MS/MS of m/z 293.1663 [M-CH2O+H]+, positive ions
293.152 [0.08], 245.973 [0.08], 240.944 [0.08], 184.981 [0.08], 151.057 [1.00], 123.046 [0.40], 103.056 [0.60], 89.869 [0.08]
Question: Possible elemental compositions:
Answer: C17H23FN2O3 (+1.0 ppm), C17H26N2O2S (-5.9 ppm), C17H23F5 (-7.5 ppm), C14H27FN2O3S (-9.5 ppm); 27 CHNOPSFCl formulas within 10 ppm
Question: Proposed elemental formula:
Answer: C17H23FN2O3
Question: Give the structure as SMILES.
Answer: C(C)C(CC=C)NC(=O)NCCc1cc(F)cc2c1OCOC2
Question: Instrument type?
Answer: Bruker timsTOF Pro 2
Question: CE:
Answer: 20/40/60 eV combined
Question: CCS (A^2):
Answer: 170.8
